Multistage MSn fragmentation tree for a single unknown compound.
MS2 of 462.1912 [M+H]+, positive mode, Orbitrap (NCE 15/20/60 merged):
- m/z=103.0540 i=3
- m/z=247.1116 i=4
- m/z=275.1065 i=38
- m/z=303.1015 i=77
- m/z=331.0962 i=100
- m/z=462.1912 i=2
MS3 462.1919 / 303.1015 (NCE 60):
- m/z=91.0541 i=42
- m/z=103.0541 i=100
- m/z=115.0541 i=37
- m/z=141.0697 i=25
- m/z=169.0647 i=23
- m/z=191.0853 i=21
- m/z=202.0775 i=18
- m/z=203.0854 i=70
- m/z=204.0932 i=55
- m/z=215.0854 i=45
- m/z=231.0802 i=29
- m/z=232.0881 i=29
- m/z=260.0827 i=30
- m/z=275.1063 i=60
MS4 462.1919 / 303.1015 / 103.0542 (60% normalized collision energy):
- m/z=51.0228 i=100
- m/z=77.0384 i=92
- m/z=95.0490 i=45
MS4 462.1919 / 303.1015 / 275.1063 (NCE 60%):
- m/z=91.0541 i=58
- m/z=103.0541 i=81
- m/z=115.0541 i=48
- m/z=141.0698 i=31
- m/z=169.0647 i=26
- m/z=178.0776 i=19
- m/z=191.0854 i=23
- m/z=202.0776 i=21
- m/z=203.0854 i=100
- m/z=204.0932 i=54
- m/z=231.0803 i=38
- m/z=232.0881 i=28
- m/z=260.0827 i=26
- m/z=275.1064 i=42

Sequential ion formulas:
C27H28NO6+, minus C7H13NO3 gives C20H15O3+, minus CO gives C19H15O2+
FORMULA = C27H27NO6
CLASS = Organoheterocyclic compounds / Benzofurans
SMILES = Cc1oc2cc3oc(=O)c(CC(=O)NC(CC(C)C)C(=O)O)c(C)c3cc2c1-c1ccccc1
NAME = EiM07-29288
